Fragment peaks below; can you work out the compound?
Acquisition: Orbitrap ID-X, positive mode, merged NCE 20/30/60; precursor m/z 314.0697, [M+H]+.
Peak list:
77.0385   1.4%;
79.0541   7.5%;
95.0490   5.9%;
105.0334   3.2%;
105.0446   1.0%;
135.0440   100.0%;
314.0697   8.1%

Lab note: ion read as [M+H]+, so M = 314.0697 - 1.0073 = 313.0624 Da.
Of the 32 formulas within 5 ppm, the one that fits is C16H12ClN3O2 (+2.0 ppm, RDBE 12).
Which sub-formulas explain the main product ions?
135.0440 C8H7O2+, loss of C8H6ClN3; methylenedioxybenzyl or methoxybenzoyl
105.0334 C7H5O+, loss of C9H8ClN3O
95.0490 C6H7O+, loss of C10H6ClN3O
79.0541 C6H7+, loss of C10H6ClN3O2
State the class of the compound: Organoheterocyclic compounds > Diazanaphthalenes > Benzodiazines
Name: MBCQ; Formula: C16H12ClN3O2; SMILES: Clc1ccc2ncnc(NCc3ccc4c(c3)OCO4)c2c1
Positional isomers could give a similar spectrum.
